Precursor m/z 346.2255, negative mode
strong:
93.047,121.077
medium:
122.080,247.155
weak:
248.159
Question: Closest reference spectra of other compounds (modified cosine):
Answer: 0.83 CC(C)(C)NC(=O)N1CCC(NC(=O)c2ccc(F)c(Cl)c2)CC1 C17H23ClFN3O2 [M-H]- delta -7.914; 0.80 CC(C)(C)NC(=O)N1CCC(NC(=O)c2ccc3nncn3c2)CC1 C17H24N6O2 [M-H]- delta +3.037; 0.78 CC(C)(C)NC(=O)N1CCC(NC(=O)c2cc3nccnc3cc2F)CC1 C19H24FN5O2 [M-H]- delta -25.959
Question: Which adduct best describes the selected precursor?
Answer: [M-H]-
Question: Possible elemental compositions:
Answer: C15H30FN5O3 (-1.4 ppm), C18H29N5O2 (+1.9 ppm), C17H34ClN3O2 (-3.4 ppm); 14 CHNOPSFCl formulas within 10 ppm
Question: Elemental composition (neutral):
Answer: C18H29N5O2
Question: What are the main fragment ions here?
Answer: 247.155 C13H19N4O-; 121.077 C7H9N2-; 93.047 C5H5N2-
Question: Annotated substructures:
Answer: amide; urea; piperidine; pyrimidine
Question: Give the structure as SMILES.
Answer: CC(C)c1ncncc1C(=O)NC1CCN(C(=O)NC(C)(C)C)CC1
Question: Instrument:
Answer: Bruker timsTOF Pro 2
Question: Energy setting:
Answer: 40 eV
Question: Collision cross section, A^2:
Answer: 197.1
